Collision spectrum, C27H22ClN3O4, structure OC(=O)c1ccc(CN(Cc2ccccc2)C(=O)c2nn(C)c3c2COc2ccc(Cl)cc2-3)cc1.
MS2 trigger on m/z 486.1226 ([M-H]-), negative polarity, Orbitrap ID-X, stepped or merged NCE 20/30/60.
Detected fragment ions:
-----
151.990: 1000,
352.084: 800,
486.121: 427,
219.032: 88,
442.131: 29
-----
